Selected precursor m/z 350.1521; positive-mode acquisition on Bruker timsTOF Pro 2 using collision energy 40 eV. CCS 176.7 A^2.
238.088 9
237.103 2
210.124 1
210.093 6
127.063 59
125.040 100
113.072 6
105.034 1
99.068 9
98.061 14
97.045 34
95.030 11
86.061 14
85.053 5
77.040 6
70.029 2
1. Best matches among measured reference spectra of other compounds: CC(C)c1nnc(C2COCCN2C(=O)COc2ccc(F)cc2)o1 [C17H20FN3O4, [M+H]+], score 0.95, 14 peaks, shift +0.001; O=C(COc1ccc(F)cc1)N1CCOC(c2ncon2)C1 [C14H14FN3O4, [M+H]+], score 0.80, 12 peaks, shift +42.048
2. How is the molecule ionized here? [M+H]+
3. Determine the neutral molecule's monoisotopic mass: 349.1438
4. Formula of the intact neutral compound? C17H20FN3O4
5. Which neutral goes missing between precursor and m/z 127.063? C11H12FN2O2
6. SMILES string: c1(F)ccccc1OCC(=O)N1CCOCC1c1nnc(C(C)C)o1
